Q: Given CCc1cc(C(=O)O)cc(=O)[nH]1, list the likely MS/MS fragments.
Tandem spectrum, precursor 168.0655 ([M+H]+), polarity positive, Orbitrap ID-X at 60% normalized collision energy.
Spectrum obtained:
strong (>30%): 95.049 77.038 79.054 104.049 [C7H6N+] 67.054
medium (5-30%): 57.033 94.065 [C6H8N+] 53.038 107.036 [C6H5NO+] 153.042 [C7H7NO3+] 51.023 105.033 [C7H5O+] 135.031 [C7H5NO2+] 44.013 65.038
weak (<5%): 96.044 [C5H6NO+]
